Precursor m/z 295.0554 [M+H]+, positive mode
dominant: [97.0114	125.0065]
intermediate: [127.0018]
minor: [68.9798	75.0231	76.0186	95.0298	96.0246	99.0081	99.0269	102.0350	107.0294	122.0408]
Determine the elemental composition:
C13H11FN2O3S
Sum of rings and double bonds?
9
What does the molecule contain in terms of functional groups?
amide, nitro, benzene ring, thiophene, aryl fluoride
Assigned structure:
c1(F)cc(C)c([N+](=O)[O-])cc1NC(=O)c1sccc1C
Instrument:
Bruker timsTOF Pro 2
Which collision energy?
60 eV
CCS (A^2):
165.5
